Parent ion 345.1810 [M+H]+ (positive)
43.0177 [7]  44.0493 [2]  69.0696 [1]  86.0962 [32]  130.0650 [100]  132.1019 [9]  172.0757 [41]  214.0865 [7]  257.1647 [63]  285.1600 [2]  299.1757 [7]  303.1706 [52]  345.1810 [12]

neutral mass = 344.1736
formula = C19H24N2O4
fragments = 303.1706 C17H23N2O3+, 257.1647 C16H21N2O+, 172.0757 C11H10NO+, 130.0650 C9H8N+, 86.0962 C5H12N+
diagnostic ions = 130.0650 = indolylmethyl (quinolinium), 86.0962 = leucine/isoleucine immonium
class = Carboxylic acids and derivatives / Amino acids, peptides, and analogues
smiles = CC(=O)c1cn(CCC(=O)NC(CC(C)C)C(=O)O)c2ccccc12
instrument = Orbitrap ID-X
collision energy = stepped or merged NCE 20/30/60
